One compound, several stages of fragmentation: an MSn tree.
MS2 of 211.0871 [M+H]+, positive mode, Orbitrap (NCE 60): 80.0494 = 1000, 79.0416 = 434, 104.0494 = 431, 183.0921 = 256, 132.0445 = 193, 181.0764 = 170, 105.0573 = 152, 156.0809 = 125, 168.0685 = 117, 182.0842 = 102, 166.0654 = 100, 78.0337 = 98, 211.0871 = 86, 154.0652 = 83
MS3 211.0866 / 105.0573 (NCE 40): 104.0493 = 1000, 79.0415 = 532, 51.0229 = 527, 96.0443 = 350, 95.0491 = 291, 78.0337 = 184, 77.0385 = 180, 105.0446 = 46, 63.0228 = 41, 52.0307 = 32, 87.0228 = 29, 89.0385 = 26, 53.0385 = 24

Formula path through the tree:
C13H11N2O+, minus C6H4NO gives C7H7N+
Formula	C13H10N2O
Class	Carbonyl compounds
Smiles	O=C(C=Cc1cccnc1)c1ccncc1
